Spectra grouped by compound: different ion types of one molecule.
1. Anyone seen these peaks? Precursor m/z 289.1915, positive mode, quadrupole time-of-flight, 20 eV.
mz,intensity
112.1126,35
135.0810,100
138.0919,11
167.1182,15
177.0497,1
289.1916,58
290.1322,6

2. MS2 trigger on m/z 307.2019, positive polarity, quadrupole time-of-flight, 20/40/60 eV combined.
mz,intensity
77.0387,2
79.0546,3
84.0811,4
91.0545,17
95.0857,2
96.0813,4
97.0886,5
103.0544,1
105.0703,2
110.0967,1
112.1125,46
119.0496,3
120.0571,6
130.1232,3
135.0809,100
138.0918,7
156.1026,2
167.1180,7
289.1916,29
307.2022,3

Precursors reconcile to 306.1948 from 289.1915 as [M+H-H2O]+, 306.1946 from 307.2019 as [M+H]+.
formula: C17H26N2O3
fragments: from the [M+H]+ precursor, 289.1916 C17H25N2O2+; 138.0918 C8H12NO+; 135.0809 C9H11O+; 112.1125 C7H14N+; 91.0545 C7H7+
smiles: COc1ccc(CNC(=O)N2CCCC2C(C)(C)O)cc1C
